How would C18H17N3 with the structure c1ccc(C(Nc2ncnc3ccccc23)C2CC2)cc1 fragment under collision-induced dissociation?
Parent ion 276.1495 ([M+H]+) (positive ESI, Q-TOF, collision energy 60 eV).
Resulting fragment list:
big peaks (above 30% of base peak) | 91.0549 [C7H7+]
mid-size peaks (5-30%) | 115.0547 [C9H7+]; 116.0623 [C9H8+]; 128.0627 [C10H8+]; 158.0717 [C9H8N3+]; 129.0703 [C10H9+]
small peaks (below 5%) | 129.0454 [C8H5N2+]; 130.0530 [C8H6N2+]
